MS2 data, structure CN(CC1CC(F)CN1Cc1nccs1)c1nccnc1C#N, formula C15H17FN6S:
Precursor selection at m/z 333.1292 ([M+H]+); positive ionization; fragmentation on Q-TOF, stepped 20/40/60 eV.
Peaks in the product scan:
MZ = np.array([80.0506, 94.0660, 98.0068, 112.0225, 114.0724, 116.0881, 147.0674, 161.0834, 199.0710, 228.1249, 248.1313, 333.1294])
y = np.array([3, 9, 29, 8, 14, 6, 13, 7, 100, 3, 21, 26])
annotation = ["C5H6N+", "C6H8N+", "C4H4NS+", "C5H6NS+", "C6H9FN+", "C6H11FN+", "C7H7N4+", "C8H9N4+", "C9H12FN2S+", "C12H14N5+", "C12H15FN5+", "C15H18FN6S+"]
